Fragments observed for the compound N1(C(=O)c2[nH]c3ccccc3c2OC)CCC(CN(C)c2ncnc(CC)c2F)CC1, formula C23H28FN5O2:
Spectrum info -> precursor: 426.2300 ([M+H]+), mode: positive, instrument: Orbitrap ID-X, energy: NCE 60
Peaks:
**high [> 30 %]** 98.096 [C6H12N+]; 118.065 [C8H8N+]; 146.060 [C9H8NO+]; 156.093 [C7H11FN3+]; 174.055 [C10H8NO2+]
**mid [5–30 %]** 91.054; 168.093 [C8H11FN3+]; 177.042
